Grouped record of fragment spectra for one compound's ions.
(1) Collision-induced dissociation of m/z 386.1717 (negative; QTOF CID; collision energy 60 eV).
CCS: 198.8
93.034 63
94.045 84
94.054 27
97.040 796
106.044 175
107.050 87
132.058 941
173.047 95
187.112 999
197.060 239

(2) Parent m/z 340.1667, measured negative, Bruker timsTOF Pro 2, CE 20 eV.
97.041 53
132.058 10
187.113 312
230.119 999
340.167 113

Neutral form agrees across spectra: 341.1735 from 386.1717 as [M+HCOO]-; 341.1740 from 340.1667 as [M-H]-.
- State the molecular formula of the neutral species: C19H23N3O3
- Give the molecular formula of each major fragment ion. from the [M+HCOO]- precursor, 197.060 C13H9O2-; 187.112 C13H15O-; 132.058 C7H6N3-; 107.050 C7H7O-; 97.040 C4H5N2O-
- Elucidated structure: Cc1noc(CCNC(=O)C2CC23CC(C)(C)Oc2ccccc23)n1
